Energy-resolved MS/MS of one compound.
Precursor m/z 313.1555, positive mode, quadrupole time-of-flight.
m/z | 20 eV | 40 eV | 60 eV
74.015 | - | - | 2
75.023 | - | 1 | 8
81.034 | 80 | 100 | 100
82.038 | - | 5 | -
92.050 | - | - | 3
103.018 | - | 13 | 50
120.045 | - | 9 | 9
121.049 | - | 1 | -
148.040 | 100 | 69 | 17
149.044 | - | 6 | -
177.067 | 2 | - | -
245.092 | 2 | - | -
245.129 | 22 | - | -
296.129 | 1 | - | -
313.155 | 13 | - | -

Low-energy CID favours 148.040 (C8H6NO2+), whereas high-energy CID favours 81.034 (C5H5O+).
Adduct	[M+H]+
Fragments	245.129 C14H17N2O2+, 148.040 C8H6NO2+, 103.018 C7H3O+, 81.034 C5H5O+
Formula	C18H20N2O3
Smiles	NC(=O)c1ccc(C(=O)N(Cc2ccco2)C2CCCC2)cc1
